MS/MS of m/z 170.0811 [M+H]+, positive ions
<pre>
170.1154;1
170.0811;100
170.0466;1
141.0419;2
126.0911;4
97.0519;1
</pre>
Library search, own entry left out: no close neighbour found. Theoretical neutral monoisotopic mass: 169.0739. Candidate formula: C8H11NO3. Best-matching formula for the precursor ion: C8H12NO3+. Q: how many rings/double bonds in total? 4. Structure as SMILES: CCCc1nc(C)c(C(=O)O)o1. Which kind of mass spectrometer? Orbitrap ID-X. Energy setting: NCE 20%.
